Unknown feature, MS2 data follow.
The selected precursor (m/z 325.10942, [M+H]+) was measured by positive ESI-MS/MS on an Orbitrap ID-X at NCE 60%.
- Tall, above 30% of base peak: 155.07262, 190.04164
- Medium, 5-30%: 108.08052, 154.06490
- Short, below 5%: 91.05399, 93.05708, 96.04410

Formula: C19H17ClN2O
Smiles: N(C(=O)Cc1cccn1-c1ccc(Cl)cc1)c1ccccc1C
